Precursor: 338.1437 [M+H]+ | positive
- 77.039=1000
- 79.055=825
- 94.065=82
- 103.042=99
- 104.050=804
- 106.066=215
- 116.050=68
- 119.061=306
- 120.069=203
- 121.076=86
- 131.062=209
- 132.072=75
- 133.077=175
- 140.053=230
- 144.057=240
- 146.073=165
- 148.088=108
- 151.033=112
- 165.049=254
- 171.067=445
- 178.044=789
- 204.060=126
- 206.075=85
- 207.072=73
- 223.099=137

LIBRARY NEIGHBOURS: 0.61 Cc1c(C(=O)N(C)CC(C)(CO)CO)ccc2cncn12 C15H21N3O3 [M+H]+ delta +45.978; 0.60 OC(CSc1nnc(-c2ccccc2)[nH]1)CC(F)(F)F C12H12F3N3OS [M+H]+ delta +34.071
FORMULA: C18H19N5S
PRECURSOR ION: C18H20N5S+
SMILES: CCn1c(Sc2ncnc3c2CCCC3)nnc1-c1ccccc1
INSTRUMENT: Bruker timsTOF Pro 2
COLLISION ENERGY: 60 eV
CCS: 182.1
